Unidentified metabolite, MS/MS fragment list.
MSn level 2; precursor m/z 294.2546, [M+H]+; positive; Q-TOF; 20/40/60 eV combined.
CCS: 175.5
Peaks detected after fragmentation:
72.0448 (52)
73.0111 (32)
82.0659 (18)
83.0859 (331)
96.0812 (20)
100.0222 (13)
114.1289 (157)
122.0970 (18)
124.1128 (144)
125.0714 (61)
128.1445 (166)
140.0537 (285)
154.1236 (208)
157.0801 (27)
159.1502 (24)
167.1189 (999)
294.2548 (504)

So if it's [M+H]+, the molecule itself is 294.2546 - 1.0073 = 293.2473 Da.
Q: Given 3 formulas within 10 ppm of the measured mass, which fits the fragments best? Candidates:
C14H32FN3O2 -1.8 ppm, 14%
C17H31N3O +2.1 ppm, 86%
C10H28FN9 +7.3 ppm, 74%
Top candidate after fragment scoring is C17H31N3O at +2.1 ppm with RDBE 4.
Interpretation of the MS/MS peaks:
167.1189 C9H15N2O+, loss of C8H17N
154.1236 C9H16NO+, loss of C8H16N2
128.1445 C8H18N+, loss of C9H14N2O
114.1289 C7H16N+, loss of C10H16N2O
83.0859 C6H11+, loss of C11H21N3O
Conclusion: 3-cyclohexyl-3-ethyl-1-[1-(prop-2-en-1-yl)piperidin-4-yl]urea, C17H31N3O, C1CCCCC1N(CC)C(=O)NC1CCN(CC=C)CC1.
